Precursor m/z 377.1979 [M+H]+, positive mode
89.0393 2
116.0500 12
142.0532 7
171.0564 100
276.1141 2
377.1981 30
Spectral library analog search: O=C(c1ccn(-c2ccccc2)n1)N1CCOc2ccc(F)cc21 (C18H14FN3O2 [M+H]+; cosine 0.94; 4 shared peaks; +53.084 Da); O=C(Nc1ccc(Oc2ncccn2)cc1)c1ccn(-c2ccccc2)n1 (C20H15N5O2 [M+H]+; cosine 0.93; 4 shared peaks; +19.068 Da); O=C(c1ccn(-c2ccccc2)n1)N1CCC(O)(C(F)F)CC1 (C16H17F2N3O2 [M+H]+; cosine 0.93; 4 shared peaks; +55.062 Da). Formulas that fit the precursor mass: C19H33FO2S2 (+0.1 ppm), C22H24N4O2 (+1.9 ppm), C18H30ClFN2O3 (-6.0 ppm), C27H24N2 (-8.8 ppm); 70 CHNOPSFCl formulas within 10 ppm. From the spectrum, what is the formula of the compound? C22H24N4O2. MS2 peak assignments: 171.0564 C10H7N2O+; 142.0532 C9H6N2+; 116.0500 C8H6N+. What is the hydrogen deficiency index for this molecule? 13. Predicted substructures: amide, benzene ring, pyrazole. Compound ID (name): N-{4-[(diethylcarbamoyl)methyl]phenyl}-1-phenyl-1H-pyrazole-3-carboxamide. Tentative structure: CCN(CC)C(=O)Cc1ccc(NC(=O)c2ccn(-c3ccccc3)n2)cc1. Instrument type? Bruker timsTOF Pro 2. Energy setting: 20/40/60 eV combined. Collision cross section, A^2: 207.0.
